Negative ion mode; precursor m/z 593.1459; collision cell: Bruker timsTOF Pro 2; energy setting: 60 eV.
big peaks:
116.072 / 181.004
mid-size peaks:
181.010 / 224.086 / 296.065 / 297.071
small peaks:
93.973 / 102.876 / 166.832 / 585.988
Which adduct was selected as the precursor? [2M-H]-
Exact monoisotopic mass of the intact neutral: 297.0768
So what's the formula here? C14H16ClNO4
How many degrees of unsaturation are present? 7
Canonical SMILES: CC(C)C(NC(=O)C1Cc2cc(Cl)ccc2O1)C(=O)O
State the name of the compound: (2S)-2-[(5-chloro-2,3-dihydro-1-benzofuran-2-yl)formamido]-3-methylbutanoic acid
